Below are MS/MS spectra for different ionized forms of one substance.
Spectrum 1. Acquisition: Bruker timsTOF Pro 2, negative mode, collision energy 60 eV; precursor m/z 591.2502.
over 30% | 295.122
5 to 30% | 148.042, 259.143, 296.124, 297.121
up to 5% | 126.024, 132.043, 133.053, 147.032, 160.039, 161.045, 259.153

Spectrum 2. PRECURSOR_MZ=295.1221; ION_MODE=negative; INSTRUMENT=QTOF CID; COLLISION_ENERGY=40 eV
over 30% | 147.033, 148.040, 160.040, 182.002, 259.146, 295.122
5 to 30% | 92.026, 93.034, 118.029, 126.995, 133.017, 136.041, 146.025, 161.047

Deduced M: 296.1287 from 591.2502 as [2M-H]-; 296.1294 from 295.1221 as [M-H]-.
{"formula": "C15H21ClN2O2", "fragments": "from the [M-H]- precursor, 259.146 C15H19N2O2-, 182.002 C8H5ClNO2-, 160.040 C9H6NO2-, 148.040 C8H6NO2-, 118.029 C7H4NO-", "smiles": "O=C(NCCN1CCCCCC1)c1cc(O)ccc1Cl"}
